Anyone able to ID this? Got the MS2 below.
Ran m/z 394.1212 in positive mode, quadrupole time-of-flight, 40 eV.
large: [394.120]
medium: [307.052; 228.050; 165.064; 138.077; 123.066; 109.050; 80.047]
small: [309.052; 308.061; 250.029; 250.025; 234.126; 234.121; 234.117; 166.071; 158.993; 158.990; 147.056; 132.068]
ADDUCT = [M+Na]+
FORMULA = C16H22FN3O4S
SMILES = CCN(C)C(=O)CNC(=O)C1CCCN1S(=O)(=O)c1ccc(F)cc1
